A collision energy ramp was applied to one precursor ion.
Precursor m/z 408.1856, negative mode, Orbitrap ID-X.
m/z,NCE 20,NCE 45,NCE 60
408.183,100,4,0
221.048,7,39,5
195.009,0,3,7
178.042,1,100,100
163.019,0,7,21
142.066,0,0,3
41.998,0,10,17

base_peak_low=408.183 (C24H27ClN3O-); base_peak_high=178.042 (C10H9ClN-)
Adduct: [M-H]-
Fragments: 221.048 C11H10ClN2O-, 178.042 C10H9ClN-, 41.998 CNO-
Formula: C24H28ClN3O
Smiles: c1(Cl)ccc2[nH]c(C(=O)NCCc3ccc(N4CCCCC4)cc3)c(CC)c2c1
